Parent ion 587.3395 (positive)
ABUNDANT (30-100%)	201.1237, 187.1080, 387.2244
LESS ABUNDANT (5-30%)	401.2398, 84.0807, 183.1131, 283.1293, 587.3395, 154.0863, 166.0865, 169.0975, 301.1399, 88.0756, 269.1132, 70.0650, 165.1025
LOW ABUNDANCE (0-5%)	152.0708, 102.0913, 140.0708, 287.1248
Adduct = [M+H]+
Candidate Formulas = C20H44F6N10OS (-0.4 ppm), C26H46N6O9 (-0.7 ppm), C29H52Cl2N6S (-4.9 ppm); 144 CHNOPSFCl formulas within 5 ppm
Formula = C26H46N6O9
Precursor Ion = C26H47N6O9+
Class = Phenylpropanoids and polyketides > Macrolactams
Np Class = Amino acids and Peptides > Oligopeptides
Name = desmethylenylnocardamine
Smiles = C1CC(=O)N(O)CCCCNC(=O)CCC(=O)N(O)CCCCCNC(=O)CCC(=O)N(O)CCCCCNC1=O
Main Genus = Streptomyces
Instrument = Orbitrap ID-X
Collision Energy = 30% (normalized)
